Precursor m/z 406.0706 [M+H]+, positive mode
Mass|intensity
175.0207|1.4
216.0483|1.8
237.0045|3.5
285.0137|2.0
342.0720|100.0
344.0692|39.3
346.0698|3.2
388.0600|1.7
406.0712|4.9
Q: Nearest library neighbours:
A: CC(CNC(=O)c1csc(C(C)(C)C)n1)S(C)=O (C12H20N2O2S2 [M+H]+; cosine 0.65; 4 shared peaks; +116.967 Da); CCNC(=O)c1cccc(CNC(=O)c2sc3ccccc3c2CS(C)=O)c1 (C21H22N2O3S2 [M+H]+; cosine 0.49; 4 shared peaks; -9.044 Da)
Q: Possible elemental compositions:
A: C15H15ClF3N5OS (-1.2 ppm), C14H19ClF3NO5S (+2.1 ppm), C20H20ClNO2S2 (+2.3 ppm), C14H20F4NO2PS2 (+5.9 ppm), C17H16ClN5O3S (-7.2 ppm); 212 CHNOPSFCl formulas within 10 ppm
Q: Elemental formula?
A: C20H20ClNO2S2
Q: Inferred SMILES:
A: CCN(Cc1cccc(Cl)c1)C(=O)c1sc2ccccc2c1CS(C)=O
Q: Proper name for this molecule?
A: N-[(3-chlorophenyl)methyl]-N-ethyl-3-(methanesulfinylmethyl)-1-benzothiophene-2-carboxamide
Q: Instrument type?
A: Bruker timsTOF Pro 2
Q: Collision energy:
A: 20 eV
Q: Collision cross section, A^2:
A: 186.8
